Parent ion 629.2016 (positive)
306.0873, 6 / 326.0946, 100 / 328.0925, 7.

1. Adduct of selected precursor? [2M+Na]+
2. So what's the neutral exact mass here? 303.1053
3. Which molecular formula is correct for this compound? C12H18FN3O3S
4. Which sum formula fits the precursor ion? C24H36F2N6NaO6S2+
5. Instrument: Bruker timsTOF Pro 2
6. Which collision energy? 40 eV
7. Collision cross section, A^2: 238.7
